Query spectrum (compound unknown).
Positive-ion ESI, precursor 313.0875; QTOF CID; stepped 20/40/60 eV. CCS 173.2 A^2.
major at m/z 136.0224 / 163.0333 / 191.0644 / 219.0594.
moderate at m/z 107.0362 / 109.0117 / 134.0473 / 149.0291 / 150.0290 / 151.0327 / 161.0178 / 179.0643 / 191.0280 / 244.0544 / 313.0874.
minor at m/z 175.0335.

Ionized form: [M+H]+
So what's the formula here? C14H12N6OS
Which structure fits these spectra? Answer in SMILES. CCN(C(=O)Cn1cnc(C#N)n1)c1nc2ccccc2s1
